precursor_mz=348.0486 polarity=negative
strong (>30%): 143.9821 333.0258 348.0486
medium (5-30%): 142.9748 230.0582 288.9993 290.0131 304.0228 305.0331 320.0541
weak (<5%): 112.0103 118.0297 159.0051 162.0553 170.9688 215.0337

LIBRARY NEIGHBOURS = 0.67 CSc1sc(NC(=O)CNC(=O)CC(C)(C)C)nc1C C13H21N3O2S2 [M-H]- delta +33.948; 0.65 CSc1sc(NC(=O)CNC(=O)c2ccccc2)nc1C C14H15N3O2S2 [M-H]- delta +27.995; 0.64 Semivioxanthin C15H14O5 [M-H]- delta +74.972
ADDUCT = [M-H]-
NEUTRAL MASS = 349.0555
CANDIDATE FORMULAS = C15H15N3O3S2 (+1.1 ppm), C12H16FN3O4S2 (-2.1 ppm), C10H16ClN7OS2 (+3.6 ppm), C16H8FN7S (+3.7 ppm), C10H10ClF6N5 (+8.5 ppm); 106 CHNOPSFCl formulas within 10 ppm
FORMULA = C15H15N3O3S2
RDBE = 10
GROUPS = amide; lactam; thioether; benzene ring; thiazole
SMILES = CSc1sc(NC(=O)c2cccc3c2OC(C)C(=O)N3)nc1C
INSTRUMENT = Bruker timsTOF Pro 2
COLLISION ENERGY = 20/40/60 eV combined
CCS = 184.5
